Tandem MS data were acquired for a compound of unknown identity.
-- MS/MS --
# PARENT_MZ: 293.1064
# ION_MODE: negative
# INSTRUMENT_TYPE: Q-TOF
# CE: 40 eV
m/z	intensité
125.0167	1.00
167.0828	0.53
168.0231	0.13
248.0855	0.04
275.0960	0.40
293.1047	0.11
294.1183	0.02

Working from [M-H]-: M = 293.1064 + 1.0073 = 294.1137 Da.
Formula: C15H19ClN2O2, +0.6 ppm, RDBE 7 (one of 32 candidates at 10 ppm).
Key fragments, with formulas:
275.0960 C15H16ClN2O-, loss of water (H2O)
248.0855 C14H15ClNO-, loss of formamide (or NH3 + CO) (CH3NO)
168.0231 C8H7ClNO-, loss of C7H11NO
167.0828 C8H11N2O2-, loss of C7H7Cl
125.0167 C7H6Cl-, loss of C8H12N2O2
Structural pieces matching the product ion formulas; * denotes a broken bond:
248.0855 *C1(NC(=O)c2ccc(Cl)cc2C)CCCCC1
168.0231 *NC(=O)c1ccc(Cl)cc1C
167.0828 *C(=O)NC1(C(N)=O)CCCCC1
125.0167 *c1ccc(Cl)cc1C
Annotation: Cc1cc(Cl)ccc1C(=O)NC1(C(N)=O)CCCCC1, C15H19ClN2O2
